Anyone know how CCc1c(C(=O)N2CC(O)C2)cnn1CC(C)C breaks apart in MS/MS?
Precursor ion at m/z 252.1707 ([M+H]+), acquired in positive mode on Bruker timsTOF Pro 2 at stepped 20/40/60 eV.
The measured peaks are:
252.171	100
123.056	97
179.118	66
196.108	20
95.060	11
100.039	9
108.032	7
68.050	3
